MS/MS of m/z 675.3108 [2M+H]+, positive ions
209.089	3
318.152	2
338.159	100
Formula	C16H18F3N5
Fragments	338.159 C16H19F3N5+
Groups	pyridine, piperidine, trifluoromethyl
Name	2-[4-(4-cyclopropyl-4H-1,2,4-triazol-3-yl)piperidin-1-yl]-6-(trifluoromethyl)pyridine
Smiles	FC(F)(F)c1cccc(N2CCC(c3nncn3C3CC3)CC2)n1
Instrument	Bruker timsTOF Pro 2
Collision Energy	20/40/60 eV combined
Ccs	236.1
